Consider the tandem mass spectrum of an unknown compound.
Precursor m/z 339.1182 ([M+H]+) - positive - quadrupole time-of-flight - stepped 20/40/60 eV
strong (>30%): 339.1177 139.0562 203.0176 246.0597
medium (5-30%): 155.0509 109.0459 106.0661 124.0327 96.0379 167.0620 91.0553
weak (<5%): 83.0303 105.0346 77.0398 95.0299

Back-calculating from [M+H]+, 339.1182 - 1.0073 yields a neutral mass of 338.1109 Da.
Taking C16H19FN2O3S from the 80 candidates at 10 ppm (+2.6 ppm error, RDBE 8).
Assigned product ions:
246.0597 C10H13FNO3S+, loss of C6H7N
203.0176 C8H8FO3S+, loss of C8H12N2
139.0562 C8H8FO+, loss of C8H12N2O2S
124.0327 C7H5FO+, loss of C9H15N2O2S
109.0459 C7H6F+, loss of C9H14N2O3S; fluorobenzyl
96.0379 C6H5F+, loss of C10H15N2O3S
Possible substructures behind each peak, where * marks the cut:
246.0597 *CN(C)S(=O)(=O)c1ccc(OC)c(F)c1C
203.0176 *S(=O)(=O)c1ccc(OC)c(F)c1C
139.0562 *c1ccc(OC)c(F)c1C
109.0459 *c1ccc(*)c(F)c1C
Correct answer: COc1ccc(S(=O)(=O)N(C)CCc2ccncc2)c(C)c1F with formula C16H19FN2O3S
Some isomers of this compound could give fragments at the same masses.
